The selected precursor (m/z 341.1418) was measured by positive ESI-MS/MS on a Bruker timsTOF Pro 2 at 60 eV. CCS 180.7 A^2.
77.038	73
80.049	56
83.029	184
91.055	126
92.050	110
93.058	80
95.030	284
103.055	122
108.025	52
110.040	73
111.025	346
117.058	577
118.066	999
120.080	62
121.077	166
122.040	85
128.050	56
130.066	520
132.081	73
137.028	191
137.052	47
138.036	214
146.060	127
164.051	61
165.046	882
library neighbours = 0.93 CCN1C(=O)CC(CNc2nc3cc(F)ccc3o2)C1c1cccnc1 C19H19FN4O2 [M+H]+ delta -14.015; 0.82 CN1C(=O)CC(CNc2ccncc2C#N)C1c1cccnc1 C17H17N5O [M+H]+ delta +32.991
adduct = [M+H]+
candidate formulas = C18H17FN4O2 (+2.9 ppm), C19H26Cl2O (-4.5 ppm), C21H24S2 (+7.6 ppm); 59 CHNOPSFCl formulas within 10 ppm
formula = C18H17FN4O2
precursor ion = C18H18FN4O2+
fragments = 165.046 C8H6FN2O+; 146.060 C9H8NO+; 138.036 C7H5FNO+; 130.066 C9H8N+; 121.077 C7H9N2+
name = (4S,5R)-4-{[(5-fluoro-1,3-benzoxazol-2-yl)amino]methyl}-1-methyl-5-(pyridin-3-yl)pyrrolidin-2-one
smiles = CN1C(=O)CC(CNc2nc3cc(F)ccc3o2)C1c1cccnc1
